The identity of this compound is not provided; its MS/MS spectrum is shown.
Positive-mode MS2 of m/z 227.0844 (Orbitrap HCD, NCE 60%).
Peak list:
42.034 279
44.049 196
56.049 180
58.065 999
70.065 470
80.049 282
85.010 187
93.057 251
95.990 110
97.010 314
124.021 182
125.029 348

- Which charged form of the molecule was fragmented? [M+H]+
- Neutral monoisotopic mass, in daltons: 226.0776
- Looking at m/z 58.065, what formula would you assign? C3H8N+
- What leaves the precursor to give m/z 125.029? C4H8NO2
- Determine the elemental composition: C10H14N2O2S
- Rings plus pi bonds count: 5
- Functional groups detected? carboxylic acid; tertiary amine; aniline nitrogen; piperazine; thiophene
- Structure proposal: CN1CCN(c2ccc(C(=O)O)s2)CC1
